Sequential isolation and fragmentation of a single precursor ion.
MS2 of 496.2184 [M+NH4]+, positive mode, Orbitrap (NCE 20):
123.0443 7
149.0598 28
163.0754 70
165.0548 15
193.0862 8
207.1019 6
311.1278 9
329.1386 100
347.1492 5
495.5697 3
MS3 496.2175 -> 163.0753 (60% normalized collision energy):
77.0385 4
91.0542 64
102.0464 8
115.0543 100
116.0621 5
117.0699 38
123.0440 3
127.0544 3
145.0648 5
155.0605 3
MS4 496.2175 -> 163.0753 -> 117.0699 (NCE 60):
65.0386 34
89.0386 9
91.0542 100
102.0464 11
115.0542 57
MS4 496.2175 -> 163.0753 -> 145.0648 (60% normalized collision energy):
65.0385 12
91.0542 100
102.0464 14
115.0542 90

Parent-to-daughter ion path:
C24H34NO10+ -(C14H23NO8)-> C10H11O2+ -(CH2O2)-> C9H9+
C24H34NO10+ -(C14H23NO8)-> C10H11O2+ -(H2O)-> C10H9O+
Elemental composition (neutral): C24H30O10
Biosynthetic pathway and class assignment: Shikimates and Phenylpropanoids / Diarylheptanoids / Linear diarylheptanoids
Identified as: Oregonin
Translate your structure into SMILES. O=C(CCc1ccc(O)c(O)c1)CC(CCc1ccc(O)c(O)c1)OC1OCC(O)C(O)C1O
Predominant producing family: Betulaceae
